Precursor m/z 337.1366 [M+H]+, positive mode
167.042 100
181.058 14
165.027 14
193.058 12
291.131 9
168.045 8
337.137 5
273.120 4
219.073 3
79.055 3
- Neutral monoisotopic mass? 336.1285
- What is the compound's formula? C17H18F2N2O3
- Which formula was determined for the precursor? C17H19F2N2O3+
- Assign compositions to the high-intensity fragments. 291.131 C16H17F2N2O+, 193.058 C10H7F2N2+, 181.058 C9H7F2N2+, 167.042 C8H5F2N2+, 165.027 C8H3F2N2+
- In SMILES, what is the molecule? N#Cc1cc(F)c(N2CCC(C3CCC(C(=O)O)O3)CC2)c(F)c1
- MS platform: Bruker timsTOF Pro 2
- CE: 40 eV
- CCS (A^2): 170.0
